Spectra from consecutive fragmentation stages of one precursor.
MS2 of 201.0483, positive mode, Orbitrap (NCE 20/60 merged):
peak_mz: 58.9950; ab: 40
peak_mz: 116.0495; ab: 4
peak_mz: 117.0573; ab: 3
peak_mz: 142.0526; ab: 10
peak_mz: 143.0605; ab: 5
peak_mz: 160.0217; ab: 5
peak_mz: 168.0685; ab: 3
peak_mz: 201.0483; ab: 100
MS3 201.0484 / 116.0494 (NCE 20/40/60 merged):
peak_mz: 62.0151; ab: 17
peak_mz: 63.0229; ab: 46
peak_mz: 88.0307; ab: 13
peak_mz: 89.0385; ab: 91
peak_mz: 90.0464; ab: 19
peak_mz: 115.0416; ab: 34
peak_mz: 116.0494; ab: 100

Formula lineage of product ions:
C11H9N2S+, minus C3H3NS gives C8H6N+
Q: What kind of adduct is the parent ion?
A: [M+H]+
Q: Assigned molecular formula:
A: C11H8N2S
Q: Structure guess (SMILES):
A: c1(-c2c[nH]c3ccccc23)nccs1
Q: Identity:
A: Camalexin
